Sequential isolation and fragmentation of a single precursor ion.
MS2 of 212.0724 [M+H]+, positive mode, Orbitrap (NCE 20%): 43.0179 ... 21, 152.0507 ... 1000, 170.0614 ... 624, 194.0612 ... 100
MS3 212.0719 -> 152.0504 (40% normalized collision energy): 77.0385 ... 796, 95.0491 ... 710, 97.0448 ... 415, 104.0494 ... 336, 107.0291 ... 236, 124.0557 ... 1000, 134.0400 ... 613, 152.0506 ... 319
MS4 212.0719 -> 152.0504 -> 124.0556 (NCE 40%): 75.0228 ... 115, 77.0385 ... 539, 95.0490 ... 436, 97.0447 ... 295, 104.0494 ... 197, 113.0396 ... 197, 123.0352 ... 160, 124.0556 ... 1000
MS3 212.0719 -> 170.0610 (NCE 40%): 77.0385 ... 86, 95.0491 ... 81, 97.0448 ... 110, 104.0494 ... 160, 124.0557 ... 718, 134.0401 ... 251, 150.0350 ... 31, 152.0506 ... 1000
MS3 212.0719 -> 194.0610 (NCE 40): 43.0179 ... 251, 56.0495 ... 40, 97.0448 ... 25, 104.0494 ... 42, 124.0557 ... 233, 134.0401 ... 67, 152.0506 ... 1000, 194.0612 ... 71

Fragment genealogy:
C10H11FNO3+ -(C2H4O2)-> C8H7FNO+ -(CO)-> C7H7FN+
C10H11FNO3+ -(C2H2O)-> C8H9FNO2+
C10H11FNO3+ -(H2O)-> C10H9FNO2+
{"formula": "C10H10FNO3", "smiles": "CC(=O)N(C)c1c(F)cccc1C(=O)O"}
